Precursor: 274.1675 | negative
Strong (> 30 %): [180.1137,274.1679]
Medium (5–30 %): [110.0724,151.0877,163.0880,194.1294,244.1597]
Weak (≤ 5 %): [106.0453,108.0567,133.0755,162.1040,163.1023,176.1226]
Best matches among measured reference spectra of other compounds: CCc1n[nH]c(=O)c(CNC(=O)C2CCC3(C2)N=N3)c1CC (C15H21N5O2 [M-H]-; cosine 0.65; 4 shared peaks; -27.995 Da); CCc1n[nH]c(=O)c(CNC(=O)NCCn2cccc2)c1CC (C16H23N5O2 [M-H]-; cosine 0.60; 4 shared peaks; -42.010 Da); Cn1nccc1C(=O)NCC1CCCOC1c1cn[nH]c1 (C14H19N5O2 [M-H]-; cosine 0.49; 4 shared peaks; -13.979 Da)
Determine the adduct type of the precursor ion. [M-H]-
How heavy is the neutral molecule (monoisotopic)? 275.1746
Elemental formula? C14H21N5O
Can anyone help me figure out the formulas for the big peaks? 244.1597 C13H18N5-, 194.1294 C10H16N3O-, 180.1137 C9H14N3O-, 163.0880 C9H11N2O-, 162.1040 C9H12N3-, 151.0877 C8H11N2O-, 110.0724 C5H8N3-
Putative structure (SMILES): Cc1c[nH]nc1CNCC1CCCOC1c1cn[nH]c1
Instrument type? Bruker timsTOF Pro 2
Energy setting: 20 eV
CCS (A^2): 167.1
